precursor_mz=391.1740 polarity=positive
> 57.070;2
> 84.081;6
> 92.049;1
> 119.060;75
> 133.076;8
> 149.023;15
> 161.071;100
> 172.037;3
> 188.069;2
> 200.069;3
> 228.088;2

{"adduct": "[M+H]+", "neutral_mass": "390.1667", "candidate_formulas": "C20H21F3N4O (-0.1 ppm), C11H28Cl2N8O3 (+1.5 ppm), C17H30F4OS2 (-1.8 ppm); 55 CHNOPSFCl formulas within 5 ppm", "formula": "C20H21F3N4O", "precursor_ion": "C20H22F3N4O+", "class": "Piperazines", "groups": "tertiary amine; aniline nitrogen; benzene ring; piperazine; imidazole; trifluoromethyl", "smiles": "O=c1[nH]c2ccccc2n1CCN1CCN(c2cccc(C(F)(F)F)c2)CC1", "name": "Flibanserin", "instrument": "Orbitrap ID-X", "collision_energy": "60% (normalized)"}
